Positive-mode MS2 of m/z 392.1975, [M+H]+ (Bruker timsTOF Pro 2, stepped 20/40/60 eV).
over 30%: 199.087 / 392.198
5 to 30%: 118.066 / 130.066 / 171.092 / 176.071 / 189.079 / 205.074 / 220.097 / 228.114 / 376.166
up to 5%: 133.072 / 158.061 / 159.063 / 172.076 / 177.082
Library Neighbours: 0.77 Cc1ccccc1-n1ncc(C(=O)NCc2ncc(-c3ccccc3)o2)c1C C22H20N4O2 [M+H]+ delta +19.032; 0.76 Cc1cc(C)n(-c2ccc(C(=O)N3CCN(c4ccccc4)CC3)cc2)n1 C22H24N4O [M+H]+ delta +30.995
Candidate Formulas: C18H28F3N3OS (-0.8 ppm), C20H26FN3O4 (-1.3 ppm), C23H25N3O3 (+1.6 ppm), C22H30ClNO3 (-3.1 ppm), C13H23F6N7 (-4.3 ppm); 81 CHNOPSFCl formulas within 10 ppm
Formula: C23H25N3O3
Fragments: 376.166 C22H22N3O3+; 228.114 C13H14N3O+; 220.097 C12H14NO3+; 199.087 C12H11N2O+; 189.079 C11H11NO2+; 176.071 C10H10NO2+; 130.066 C9H8N+; 118.066 C8H8N+
Groups: amide; methoxy; benzene ring; pyrazole
Smiles: COc1cc2c(cc1OC)CN(C(=O)c1c(C)nn(-c3ccccc3)c1C)CC2
